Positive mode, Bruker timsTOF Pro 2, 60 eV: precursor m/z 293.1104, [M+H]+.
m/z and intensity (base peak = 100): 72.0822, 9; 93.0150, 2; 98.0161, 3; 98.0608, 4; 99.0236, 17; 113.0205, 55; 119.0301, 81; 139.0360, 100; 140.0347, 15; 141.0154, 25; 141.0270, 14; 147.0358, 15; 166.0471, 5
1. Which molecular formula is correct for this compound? C15H14F2N2O2
2. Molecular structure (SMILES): O=C(Cc1coc(-c2ccc(F)c(F)c2)n1)N1CCCC1
